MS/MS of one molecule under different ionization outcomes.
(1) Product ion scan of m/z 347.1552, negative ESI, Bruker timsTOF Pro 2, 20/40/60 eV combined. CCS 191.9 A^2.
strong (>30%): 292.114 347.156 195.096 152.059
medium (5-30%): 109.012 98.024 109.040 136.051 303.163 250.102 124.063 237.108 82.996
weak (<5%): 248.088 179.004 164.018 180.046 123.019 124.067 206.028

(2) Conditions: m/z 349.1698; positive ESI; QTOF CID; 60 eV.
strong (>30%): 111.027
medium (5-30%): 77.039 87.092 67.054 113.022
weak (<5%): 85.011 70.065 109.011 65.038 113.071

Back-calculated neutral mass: 348.1625 from 347.1552 as [M-H]-, 348.1625 from 349.1698 as [M+H]+.
Q: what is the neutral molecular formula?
C17H24N4O2S
Main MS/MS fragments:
from the [M+H]+ precursor, 111.027 C6H7S+, 87.092 C4H11N2+, 67.054 C5H7+
Resolved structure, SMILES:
CCc1noc(C)c1NC(=O)N1CCN(C(C)c2ccsc2)CC1
What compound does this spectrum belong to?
N-(3-ethyl-5-methyl-1,2-oxazol-4-yl)-4-[1-(thiophen-3-yl)ethyl]piperazine-1-carboxamide
